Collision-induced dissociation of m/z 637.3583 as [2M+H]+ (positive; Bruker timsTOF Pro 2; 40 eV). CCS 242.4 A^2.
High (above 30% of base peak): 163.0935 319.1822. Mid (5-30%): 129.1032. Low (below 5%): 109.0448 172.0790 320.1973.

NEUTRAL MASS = 318.1744
PRECURSOR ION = C36H47F2N4O4+
FRAGMENTS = 129.1032 C6H13N2O+, 109.0448 C7H6F+
DIAGNOSTIC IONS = 109.0448 = fluorobenzyl
FORMULA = C18H23FN2O2
RDBE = 8
GROUPS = amide, benzene ring, pyrrolidine, aryl fluoride
SMILES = c1(F)cccc(CC2(C(=O)N3CC(C)C(C(N)=O)C3)CCC2)c1
